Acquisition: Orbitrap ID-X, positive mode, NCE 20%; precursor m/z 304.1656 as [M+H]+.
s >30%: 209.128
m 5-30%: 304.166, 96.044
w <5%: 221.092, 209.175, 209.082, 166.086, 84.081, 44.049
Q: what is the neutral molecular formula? C16H21N3O3
Which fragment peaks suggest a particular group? 84.081 = tetrahydropyridinium (piperidine type)
Annotated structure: CN1CC(C(=O)N2CCC(Oc3ccccn3)CC2)CC1=O
